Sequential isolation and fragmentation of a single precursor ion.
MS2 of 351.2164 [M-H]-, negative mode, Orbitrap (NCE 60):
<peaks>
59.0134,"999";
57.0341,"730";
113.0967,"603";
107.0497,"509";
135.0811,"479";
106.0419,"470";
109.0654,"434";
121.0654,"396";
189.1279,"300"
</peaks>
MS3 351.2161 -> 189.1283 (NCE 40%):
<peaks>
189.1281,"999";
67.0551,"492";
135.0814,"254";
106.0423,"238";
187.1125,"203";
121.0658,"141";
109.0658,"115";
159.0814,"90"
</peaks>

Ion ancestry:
C20H31O5- -(C7H14O4)-> C13H17O-
1. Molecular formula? C20H32O5
2. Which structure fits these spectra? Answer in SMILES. CCCCCC(O)C=CC1C(O)CC(=O)C1CC=CCCCC(=O)O
3. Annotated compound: Prostaglandin E2
4. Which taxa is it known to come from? Larix sibirica, Populus candicans, Populus balsamifera and others
